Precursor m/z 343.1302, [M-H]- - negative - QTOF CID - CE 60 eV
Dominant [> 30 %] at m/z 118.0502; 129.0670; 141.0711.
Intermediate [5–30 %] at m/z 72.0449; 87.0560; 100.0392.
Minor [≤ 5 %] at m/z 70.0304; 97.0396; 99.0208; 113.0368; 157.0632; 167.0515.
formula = C18H20N2O5
smiles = CC(O)(CNC(=O)CNC(=O)Cc1cccc2ccccc12)C(=O)O
